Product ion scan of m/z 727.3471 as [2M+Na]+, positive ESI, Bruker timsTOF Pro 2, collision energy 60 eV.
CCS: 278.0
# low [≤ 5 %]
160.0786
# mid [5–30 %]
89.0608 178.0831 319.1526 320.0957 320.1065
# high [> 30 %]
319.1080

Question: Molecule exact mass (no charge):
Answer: 352.1787
Question: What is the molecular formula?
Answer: C21H24N2O3
Question: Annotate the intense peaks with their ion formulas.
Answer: 319.1080 C19H15N2O3+, 89.0608 C4H9O2+
Question: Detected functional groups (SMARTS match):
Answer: ester; amide; benzene ring; pyridine
Question: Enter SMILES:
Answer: c1cc2c(cc1C(=O)OC(C)(C)C)CCCN2C(=O)c1ccc(C)nc1
Question: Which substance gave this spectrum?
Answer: tert-butyl 1-(6-methylpyridine-3-carbonyl)-1,2,3,4-tetrahydroquinoline-6-carboxylate
